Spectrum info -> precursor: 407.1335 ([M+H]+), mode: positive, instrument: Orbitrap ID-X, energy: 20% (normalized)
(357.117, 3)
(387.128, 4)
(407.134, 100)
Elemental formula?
C22H19FN4OS
Give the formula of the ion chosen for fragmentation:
C22H20FN4OS+
Which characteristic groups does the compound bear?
alcohol, benzene ring, pyridine, pyrrolidine, thiophene, pyrimidine
Propose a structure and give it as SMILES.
OCC1(F)CCN(c2nc(-c3ccccn3)nc3scc(-c4ccccc4)c23)C1
